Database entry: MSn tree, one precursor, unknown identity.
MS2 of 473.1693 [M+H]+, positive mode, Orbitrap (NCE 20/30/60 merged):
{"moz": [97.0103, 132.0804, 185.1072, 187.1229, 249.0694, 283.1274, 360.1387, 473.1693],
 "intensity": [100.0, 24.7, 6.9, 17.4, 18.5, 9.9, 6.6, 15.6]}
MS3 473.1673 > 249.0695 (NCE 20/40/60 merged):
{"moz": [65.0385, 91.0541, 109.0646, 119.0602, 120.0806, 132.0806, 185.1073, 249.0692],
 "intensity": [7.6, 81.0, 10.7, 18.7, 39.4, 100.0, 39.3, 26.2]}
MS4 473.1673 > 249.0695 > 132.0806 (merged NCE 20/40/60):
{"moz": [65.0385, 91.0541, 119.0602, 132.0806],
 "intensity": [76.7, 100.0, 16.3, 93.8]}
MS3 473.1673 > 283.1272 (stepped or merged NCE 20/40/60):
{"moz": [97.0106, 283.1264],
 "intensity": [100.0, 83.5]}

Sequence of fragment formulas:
C23H29N4O3S2+ -(C11H16N2OS)-> C12H13N2O2S+
FORMULA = C23H28N4O3S2
SMILES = Cc1ccc(-n2nc(C)c(S(=O)(=O)N3CCC(C(=O)NCc4cccs4)CC3)c2C)cc1
